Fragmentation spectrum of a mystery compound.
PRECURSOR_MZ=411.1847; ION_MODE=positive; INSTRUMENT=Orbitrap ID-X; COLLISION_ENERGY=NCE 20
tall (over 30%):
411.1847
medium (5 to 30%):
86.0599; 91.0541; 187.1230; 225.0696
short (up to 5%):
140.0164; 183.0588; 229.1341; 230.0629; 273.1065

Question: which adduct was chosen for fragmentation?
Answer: [M+H]+
Question: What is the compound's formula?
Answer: C22H26N4O2S
Question: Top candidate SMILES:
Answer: C1CN(C(=O)CCc2cncs2)C(c2c(C)nn(Cc3ccccc3)c2C)CO1
